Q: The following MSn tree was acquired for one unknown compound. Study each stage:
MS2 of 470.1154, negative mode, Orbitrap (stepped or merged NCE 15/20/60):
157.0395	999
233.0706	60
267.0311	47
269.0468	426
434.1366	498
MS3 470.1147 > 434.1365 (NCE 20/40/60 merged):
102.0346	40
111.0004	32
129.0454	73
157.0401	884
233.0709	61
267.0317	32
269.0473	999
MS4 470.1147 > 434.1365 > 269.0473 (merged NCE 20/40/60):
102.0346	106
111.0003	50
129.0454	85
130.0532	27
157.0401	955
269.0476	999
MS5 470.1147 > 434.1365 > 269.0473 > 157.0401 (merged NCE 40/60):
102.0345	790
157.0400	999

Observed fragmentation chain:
C23H22Cl2N5O2- -(ClH)-> C23H21ClN5O2-
ADDUCT	[M+Cl]-
FORMULA	C23H22ClN5O2
SMILES	Cc1nn(C)c(C)c1CNC(=O)c1[nH]c2ccccc2c1NC(=O)c1ccc(Cl)cc1
